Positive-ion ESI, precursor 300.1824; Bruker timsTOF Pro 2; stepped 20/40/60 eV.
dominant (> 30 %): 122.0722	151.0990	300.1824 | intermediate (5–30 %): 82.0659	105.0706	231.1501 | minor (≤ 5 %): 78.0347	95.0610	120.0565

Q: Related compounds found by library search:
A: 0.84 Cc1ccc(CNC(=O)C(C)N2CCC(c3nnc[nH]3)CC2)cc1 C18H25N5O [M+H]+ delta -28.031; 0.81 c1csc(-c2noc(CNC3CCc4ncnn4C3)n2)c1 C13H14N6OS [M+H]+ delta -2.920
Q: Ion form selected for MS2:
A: [M+H]+
Q: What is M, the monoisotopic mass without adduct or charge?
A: 299.1746
Q: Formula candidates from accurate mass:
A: C16H21N5O (+1.7 ppm), C12H26FNO6 (+2.4 ppm), C12H27ClFN3O2 (-8.2 ppm), C9H26N5O4P (+9.6 ppm); 17 CHNOPSFCl formulas within 10 ppm
Q: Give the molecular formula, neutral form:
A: C16H21N5O
Q: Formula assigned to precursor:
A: C16H22N5O+
Q: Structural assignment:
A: Cc1cccc(CNC(=O)CN2CCCC2c2nnc[nH]2)c1
